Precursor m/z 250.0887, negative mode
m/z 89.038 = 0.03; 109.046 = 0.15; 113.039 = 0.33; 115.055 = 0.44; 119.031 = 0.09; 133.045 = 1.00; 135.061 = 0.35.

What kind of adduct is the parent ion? [M-H]-. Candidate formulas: C13H14FNO3 (+0.8 ppm), C6H14FN7OS (-1.9 ppm), C8H14F5NO2 (+6.0 ppm), C13H17NO2S (-8.1 ppm); 16 CHNOPSFCl formulas within 10 ppm. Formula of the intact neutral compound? C13H14FNO3. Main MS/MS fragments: 135.061 C9H8F-; 133.045 C9H6F-; 115.055 C9H7-. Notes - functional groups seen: carboxylic acid; amide; benzene ring; pyrrolidine; aryl fluoride. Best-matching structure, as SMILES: CC(=O)N1CC(C(=O)O)C(c2cccc(F)c2)C1. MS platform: Bruker timsTOF Pro 2. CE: 60 eV. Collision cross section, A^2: 158.4.
